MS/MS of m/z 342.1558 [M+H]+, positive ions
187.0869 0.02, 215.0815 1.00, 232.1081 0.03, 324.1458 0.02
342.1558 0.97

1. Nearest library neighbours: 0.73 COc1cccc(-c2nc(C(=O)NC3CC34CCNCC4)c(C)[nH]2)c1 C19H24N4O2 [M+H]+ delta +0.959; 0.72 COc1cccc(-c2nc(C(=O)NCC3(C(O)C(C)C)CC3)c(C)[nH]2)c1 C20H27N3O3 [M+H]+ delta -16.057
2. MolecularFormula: C17H19N5O3
3. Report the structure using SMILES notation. C(=O)(CCCc1nc(=O)c2ccccc2[nH]1)NCCc1nc(C)no1
4. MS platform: Orbitrap ID-X
5. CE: NCE 20%
